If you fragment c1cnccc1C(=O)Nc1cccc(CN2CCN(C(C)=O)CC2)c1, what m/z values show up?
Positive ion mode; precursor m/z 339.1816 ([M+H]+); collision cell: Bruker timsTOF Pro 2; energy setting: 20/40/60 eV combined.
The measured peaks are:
strong (>30%): 211.0874 339.1813
medium (5-30%): 77.0392 78.0349 106.0290 132.0451 167.0738 183.0687 184.0755 297.1715
weak (<5%): 182.0604 210.0781
